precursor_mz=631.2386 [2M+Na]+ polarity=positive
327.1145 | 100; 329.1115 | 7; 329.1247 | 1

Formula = C16H20N2O2S
Instrument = Bruker timsTOF Pro 2
Collision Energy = 20 eV
Ccs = 252.8
